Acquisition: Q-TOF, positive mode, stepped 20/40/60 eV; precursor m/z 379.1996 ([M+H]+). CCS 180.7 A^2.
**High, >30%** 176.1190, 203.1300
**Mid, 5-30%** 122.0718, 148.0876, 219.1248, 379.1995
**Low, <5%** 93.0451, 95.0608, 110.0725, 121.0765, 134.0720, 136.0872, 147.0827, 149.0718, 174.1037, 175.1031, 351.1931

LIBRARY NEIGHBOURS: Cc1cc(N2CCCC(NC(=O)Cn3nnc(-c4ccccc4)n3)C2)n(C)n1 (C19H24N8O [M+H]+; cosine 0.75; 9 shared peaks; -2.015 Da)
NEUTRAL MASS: 378.1917
FORMULA: C19H22N8O
FRAGMENTS: 219.1248 C11H15N4O+; 203.1300 C11H15N4+; 176.1190 C10H14N3+; 148.0876 C8H10N3+; 134.0720 C7H8N3+; 122.0718 C6H8N3+; 110.0725 C5H8N3+; 95.0608 C5H7N2+
RDBE: 13
NAME: N-[1-(6-methylpyridazin-3-yl)piperidin-3-yl]-2-(5-phenyl-2H-1,2,3,4-tetrazol-2-yl)acetamide
SMILES: Cc1ccc(N2CCCC(NC(=O)Cn3nnc(-c4ccccc4)n3)C2)nn1
